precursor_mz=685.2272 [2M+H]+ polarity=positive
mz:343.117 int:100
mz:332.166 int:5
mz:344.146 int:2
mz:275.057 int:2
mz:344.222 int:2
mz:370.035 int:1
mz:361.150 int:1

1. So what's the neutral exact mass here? 342.1104
2. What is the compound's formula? C15H14F4N4O
3. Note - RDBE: 9
4. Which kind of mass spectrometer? Bruker timsTOF Pro 2
5. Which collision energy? 20 eV
6. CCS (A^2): 251.0
